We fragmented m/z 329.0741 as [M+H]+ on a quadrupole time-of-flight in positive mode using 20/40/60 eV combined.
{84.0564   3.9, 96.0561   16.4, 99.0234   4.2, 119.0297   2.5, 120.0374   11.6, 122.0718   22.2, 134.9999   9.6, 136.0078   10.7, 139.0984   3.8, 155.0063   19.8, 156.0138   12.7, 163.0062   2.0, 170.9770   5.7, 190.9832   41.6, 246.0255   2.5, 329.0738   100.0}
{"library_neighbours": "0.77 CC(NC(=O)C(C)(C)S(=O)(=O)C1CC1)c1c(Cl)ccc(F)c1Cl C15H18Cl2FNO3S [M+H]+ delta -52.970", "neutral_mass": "328.0658", "candidate_formulas": "C14H15Cl2FN4 (+3.2 ppm), C15H12F4N2S (+3.3 ppm), C8H17Cl2F3N4O2 (-3.8 ppm), C10H13FN8S2 (-6.2 ppm); 94 CHNOPSFCl formulas within 10 ppm", "formula": "C14H15Cl2FN4", "fragments": "190.9832 C8H6Cl2F+; 170.9770 C8H5Cl2+; 156.0138 C8H6ClF+; 155.0063 C8H5ClF+; 134.9999 C8H4Cl+; 122.0718 C6H8N3+; 120.0374 C8H5F+; 96.0561 C4H6N3+", "smiles": "CC(NC1CCc2ncnn2C1)c1cc(Cl)cc(Cl)c1F"}
